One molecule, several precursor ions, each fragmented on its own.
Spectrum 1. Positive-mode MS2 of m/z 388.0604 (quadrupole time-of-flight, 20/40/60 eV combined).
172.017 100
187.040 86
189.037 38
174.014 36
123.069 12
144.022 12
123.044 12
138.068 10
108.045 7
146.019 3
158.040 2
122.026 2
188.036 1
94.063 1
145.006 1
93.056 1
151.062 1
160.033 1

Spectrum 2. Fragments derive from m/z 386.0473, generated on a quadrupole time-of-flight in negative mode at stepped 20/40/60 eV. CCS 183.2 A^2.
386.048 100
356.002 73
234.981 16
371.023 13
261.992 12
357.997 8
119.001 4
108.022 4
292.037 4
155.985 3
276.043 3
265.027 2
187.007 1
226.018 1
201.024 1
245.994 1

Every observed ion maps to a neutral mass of 387.0531 from 388.0604 as [M+H]+, 387.0546 from 386.0473 as [M-H]-.
Deduce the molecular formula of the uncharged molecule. C16H18ClNO6S. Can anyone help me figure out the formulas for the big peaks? from the [M+H]+ precursor, 172.017 C7H7ClNO2+, 144.022 C6H7ClNO+, 123.069 C7H9NO+, 123.044 C7H7O2+. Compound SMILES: COc1ccc(OC)c(S(=O)(=O)Nc2cc(OC)c(Cl)cc2OC)c1.
